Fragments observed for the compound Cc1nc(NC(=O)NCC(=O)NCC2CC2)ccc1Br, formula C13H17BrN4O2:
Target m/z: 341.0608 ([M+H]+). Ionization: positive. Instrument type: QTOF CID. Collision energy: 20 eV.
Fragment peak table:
<peaks>
72.082:53 "C4H10N+"
75.055:34 "C2H7N2O+"
87.055:35 "C3H7N2O+"
100.075:32 "C5H10NO+"
129.103:1000 "C6H13N2O+"
212.967:518 "C7H6BrN2O+"
213.964:25
269.985:33
</peaks>
Ion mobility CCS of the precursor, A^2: 174.2
